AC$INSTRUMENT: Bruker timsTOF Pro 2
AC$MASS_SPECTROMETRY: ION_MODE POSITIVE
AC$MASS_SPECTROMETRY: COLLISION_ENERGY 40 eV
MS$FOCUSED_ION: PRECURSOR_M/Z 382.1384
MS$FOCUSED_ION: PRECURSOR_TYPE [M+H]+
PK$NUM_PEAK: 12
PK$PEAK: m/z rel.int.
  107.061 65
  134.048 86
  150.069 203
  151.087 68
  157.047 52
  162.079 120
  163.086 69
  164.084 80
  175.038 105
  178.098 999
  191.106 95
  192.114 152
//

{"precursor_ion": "C18H19F3N3O3+", "formula": "C18H18F3N3O3", "rdbe": "10", "groups": "amide; benzene ring; pyrimidine; trifluoromethyl", "name": "3-ethyl-7-{2-[3-(trifluoromethyl)phenoxy]acetyl}-3H,4H,5H,6H,7H,8H-pyrido[3,4-d]pyrimidin-4-one", "smiles": "CCn1cnc2c(c1=O)CCN(C(=O)COc1cccc(C(F)(F)F)c1)C2"}
